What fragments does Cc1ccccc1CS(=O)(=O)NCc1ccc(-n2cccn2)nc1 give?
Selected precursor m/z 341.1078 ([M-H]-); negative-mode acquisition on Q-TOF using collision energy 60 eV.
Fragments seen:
S [> 30 %]: 63.964 [O2S-]
M [5–30 %]: 67.031 [C3H3N2-],117.045,144.056 [C8H6N3-]
W [≤ 5 %]: 118.041
Collision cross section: 183.2
